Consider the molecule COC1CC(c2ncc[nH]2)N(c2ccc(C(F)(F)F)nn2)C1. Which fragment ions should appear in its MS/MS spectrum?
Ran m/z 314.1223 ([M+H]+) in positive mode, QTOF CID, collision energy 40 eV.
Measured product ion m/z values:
{78.0348, 45}, {95.0611, 28}, {119.0611, 999}, {151.0874, 32} <C8H11N2O+>, {166.0476, 29}, {167.0427, 20}, {168.0376, 68}, {176.0437, 21} <C6H5F3N3+>, {188.0438, 607} <C7H5F3N3+>, {194.0530, 35}, {200.0437, 51} <C8H5F3N3+>, {205.0460, 20}, {214.0597, 488} <C9H7F3N3+>, {220.0701, 483} <C8H9F3N3O+>, {246.0860, 162} <C10H11F3N3O+>
